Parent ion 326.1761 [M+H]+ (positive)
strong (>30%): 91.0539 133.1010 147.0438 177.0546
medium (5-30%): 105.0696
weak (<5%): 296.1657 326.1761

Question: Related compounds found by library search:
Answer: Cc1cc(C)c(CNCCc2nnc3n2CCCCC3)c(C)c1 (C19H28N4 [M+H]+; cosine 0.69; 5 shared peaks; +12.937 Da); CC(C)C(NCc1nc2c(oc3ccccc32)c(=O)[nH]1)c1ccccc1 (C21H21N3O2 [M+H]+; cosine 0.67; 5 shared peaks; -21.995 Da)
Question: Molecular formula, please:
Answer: C20H23NO3
Question: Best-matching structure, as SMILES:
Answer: CCc1ccc(CCNC(=O)c2ccc(C3(O)COC3)cc2)cc1
Question: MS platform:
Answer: Orbitrap ID-X
Question: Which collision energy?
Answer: NCE 30
